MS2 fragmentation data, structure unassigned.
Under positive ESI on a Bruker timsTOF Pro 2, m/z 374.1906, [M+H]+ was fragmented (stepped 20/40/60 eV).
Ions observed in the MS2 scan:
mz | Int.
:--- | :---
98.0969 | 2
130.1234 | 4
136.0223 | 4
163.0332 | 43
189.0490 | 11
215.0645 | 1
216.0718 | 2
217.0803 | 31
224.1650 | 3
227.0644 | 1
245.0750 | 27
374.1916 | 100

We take [M+H]+, so the intact neutral weighs 374.1906 - 1.0073 = 373.1833 Da.
Within 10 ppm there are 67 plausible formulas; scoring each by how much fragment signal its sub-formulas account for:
C14H26F3N3O5 +2.3 ppm, 71%
C20H27N3O2S +2.5 ppm, 96%
C12H23N9O5 +3.0 ppm, 92%
C19H29ClFNO3 +3.5 ppm, 94%
Parsimony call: C20H27N3O2S (+2.5 ppm, RDBE 9) beats C19H29ClFNO3, which covers the fragments equally but needs more heteroatom kinds.
Consistent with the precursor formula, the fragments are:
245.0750 C13H13N2OS+, loss of C7H15NO
224.1650 C13H22NO2+, loss of C7H6N2S
217.0803 C12H13N2S+, loss of C8H15NO2
189.0490 C10H9N2S+, loss of C10H19NO2
163.0332 C8H7N2S+, loss of C12H21NO2
136.0223 C7H6NS+, loss of C13H22N2O2
130.1234 C7H16NO+, loss of C13H12N2OS
Record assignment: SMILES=COCC1CCCN(C(=O)C2CCN(c3nc4ccccc4s3)CC2)C1; formula=C20H27N3O2S
Chiral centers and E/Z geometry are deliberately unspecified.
